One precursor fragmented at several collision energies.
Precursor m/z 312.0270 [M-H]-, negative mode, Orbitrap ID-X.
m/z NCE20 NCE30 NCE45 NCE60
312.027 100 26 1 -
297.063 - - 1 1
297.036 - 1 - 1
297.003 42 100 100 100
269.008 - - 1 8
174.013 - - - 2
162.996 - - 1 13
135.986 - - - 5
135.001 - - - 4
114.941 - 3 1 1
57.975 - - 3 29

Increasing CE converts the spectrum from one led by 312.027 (C15H10N3OS2-) to one led by 297.003 (C14H7N3OS2-).
Question: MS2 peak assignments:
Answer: 297.003 C14H7N3OS2-, 162.996 C7H3N2OS-
Question: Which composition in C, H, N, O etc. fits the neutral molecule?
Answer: C15H11N3OS2
Question: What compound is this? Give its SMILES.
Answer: n1c(Nc2nc3ccccc3s2)sc2cc(OC)ccc12
